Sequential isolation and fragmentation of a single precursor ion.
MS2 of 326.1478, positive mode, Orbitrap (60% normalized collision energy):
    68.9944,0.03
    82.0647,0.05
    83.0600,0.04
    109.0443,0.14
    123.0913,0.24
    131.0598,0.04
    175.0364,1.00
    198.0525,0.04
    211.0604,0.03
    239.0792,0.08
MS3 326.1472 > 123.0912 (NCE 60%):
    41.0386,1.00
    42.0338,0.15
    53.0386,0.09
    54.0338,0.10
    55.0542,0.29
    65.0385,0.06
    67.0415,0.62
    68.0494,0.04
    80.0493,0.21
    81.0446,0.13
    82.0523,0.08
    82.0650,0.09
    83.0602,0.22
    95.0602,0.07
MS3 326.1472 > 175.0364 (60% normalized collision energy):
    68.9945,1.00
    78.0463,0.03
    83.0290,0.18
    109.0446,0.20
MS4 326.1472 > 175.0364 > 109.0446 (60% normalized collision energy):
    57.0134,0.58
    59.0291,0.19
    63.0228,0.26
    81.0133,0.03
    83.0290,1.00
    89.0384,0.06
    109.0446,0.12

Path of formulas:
C16H19F3N3O+ -(C9H8F3NO)-> C7H11N2+
C16H19F3N3O+ -(C8H13N3)-> C8H6F3O+
Ion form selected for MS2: [M+H]+. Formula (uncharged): C16H18F3N3O. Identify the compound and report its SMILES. n1ccn(CC2CN(Cc3ccc(OC(F)(F)F)cc3)C2)c1C. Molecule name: 2-methyl-1-[(1-{[4-(trifluoromethoxy)phenyl]methyl}azetidin-3-yl)methyl]-1H-imidazole.
